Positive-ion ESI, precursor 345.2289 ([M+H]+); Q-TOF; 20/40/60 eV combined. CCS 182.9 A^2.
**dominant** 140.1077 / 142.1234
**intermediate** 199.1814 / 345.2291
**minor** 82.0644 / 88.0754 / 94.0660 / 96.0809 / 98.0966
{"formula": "C19H28N4O2", "smiles": "CC(c1nnc(-c2ccccc2)o1)N(C)CC1CCN(CCO)CC1", "name": "2-[4-({methyl[1-(5-phenyl-1,3,4-oxadiazol-2-yl)ethyl]amino}methyl)piperidin-1-yl]ethan-1-ol"}
